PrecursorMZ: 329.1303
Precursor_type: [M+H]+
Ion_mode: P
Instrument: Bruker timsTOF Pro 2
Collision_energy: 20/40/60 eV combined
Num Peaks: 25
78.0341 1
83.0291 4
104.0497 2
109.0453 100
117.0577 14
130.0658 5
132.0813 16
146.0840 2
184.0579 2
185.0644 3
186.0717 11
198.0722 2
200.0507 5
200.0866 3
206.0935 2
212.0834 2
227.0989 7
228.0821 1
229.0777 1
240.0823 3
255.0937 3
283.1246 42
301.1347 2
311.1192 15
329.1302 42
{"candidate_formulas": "C18H17FN2O3 (+2.1 ppm), C11H25N2O5PS (+2.6 ppm), C13H18ClFN6O (+4.7 ppm); 59 CHNOPSFCl formulas within 10 ppm", "formula": "C18H17FN2O3", "fragments": "311.1192 C18H16FN2O2+, 283.1246 C17H16FN2O+, 240.0823 C15H11FNO+, 227.0989 C14H12FN2+, 186.0717 C12H9FN+, 132.0813 C9H10N+, 117.0577 C8H7N+, 109.0453 C7H6F+", "smiles": "O=C(O)c1cc(C(=O)N(Cc2ccccc2F)C2CCC2)ccn1"}
